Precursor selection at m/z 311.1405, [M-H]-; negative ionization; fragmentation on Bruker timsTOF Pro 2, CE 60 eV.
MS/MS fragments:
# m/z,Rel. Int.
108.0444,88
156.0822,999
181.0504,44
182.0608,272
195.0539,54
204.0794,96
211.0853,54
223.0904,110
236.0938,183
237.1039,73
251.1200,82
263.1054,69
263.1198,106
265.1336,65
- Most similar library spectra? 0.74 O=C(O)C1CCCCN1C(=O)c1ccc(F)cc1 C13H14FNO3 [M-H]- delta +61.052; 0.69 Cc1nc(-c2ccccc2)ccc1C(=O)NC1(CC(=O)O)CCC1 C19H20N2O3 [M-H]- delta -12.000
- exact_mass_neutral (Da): 312.1474
- Based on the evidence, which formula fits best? C18H20N2O3
- MS2 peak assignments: 236.0938 C15H12N2O-, 182.0608 C12H8NO-, 156.0822 C11H10N-
- Calc. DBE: 10
- Groups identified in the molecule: carboxylic acid; amide; benzene ring; pyridine; piperidine
- Can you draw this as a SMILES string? Cc1ccc2nc(C)c(C(=O)N3CCCCC3C(=O)O)cc2c1
